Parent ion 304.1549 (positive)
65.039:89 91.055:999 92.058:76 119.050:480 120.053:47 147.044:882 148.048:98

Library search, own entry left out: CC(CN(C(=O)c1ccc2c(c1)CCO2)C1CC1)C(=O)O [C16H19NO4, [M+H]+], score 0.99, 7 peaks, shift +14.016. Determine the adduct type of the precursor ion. [M+H]+. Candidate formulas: C17H21NO4 (+1.9 ppm), C18H22FNS (+6.3 ppm), C7H23Cl2N9 (+7.5 ppm), C17H22ClN3 (-8.6 ppm); 23 CHNOPSFCl formulas within 10 ppm. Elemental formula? C17H21NO4. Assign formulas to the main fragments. 147.044 C9H7O2+; 119.050 C8H7O+; 91.055 C7H7+; 65.039 C5H5+. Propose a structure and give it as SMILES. CCOC(=O)C1(NC(=O)c2ccc3c(c2)CCO3)CCCC1. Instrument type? Bruker timsTOF Pro 2. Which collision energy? 60 eV. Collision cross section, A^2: 171.9.
